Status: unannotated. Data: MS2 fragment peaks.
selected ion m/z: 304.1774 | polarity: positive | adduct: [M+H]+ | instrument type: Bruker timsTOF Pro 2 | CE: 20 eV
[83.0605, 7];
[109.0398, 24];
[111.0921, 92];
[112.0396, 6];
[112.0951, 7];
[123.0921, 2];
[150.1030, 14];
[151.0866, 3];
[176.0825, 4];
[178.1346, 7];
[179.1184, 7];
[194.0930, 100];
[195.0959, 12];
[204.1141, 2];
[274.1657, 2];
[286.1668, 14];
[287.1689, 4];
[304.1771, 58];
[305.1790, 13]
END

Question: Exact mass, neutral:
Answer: 303.1695
Question: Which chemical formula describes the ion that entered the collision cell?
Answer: C15H22N5O2+
Question: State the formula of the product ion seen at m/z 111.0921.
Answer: C6H11N2+
Question: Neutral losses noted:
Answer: H2O (water) to 286.1668
Question: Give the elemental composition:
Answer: C15H21N5O2
Question: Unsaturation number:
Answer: 8
Question: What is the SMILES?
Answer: Cc1nn(C)c(C)c1C1OCCC1NC(=O)c1ccnn1C
